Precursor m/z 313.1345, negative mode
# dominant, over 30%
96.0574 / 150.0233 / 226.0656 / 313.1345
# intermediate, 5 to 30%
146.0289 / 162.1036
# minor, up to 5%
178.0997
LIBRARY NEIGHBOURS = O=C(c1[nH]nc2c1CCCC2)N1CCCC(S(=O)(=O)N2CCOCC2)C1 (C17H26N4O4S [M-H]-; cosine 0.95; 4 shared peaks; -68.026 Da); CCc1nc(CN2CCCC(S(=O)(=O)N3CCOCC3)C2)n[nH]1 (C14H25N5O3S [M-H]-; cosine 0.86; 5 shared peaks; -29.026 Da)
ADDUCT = [M-H]-
NEUTRAL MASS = 314.1413
FORMULA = C13H22N4O3S
PRECURSOR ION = C13H21N4O3S-
FRAGMENTS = 226.0656 C9H12N3O2S-, 162.1036 C9H12N3-, 150.0233 C4H8NO3S-, 146.0289 C5H8NO2S-, 96.0574 C4H6N3-
RDBE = 5
NAME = 4-({1-[(1H-imidazol-2-yl)methyl]piperidin-3-yl}sulfonyl)morpholine
SMILES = O=S(=O)(C1CCCN(Cc2ncc[nH]2)C1)N1CCOCC1
INSTRUMENT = Bruker timsTOF Pro 2
COLLISION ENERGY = 20 eV
CCS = 166.5
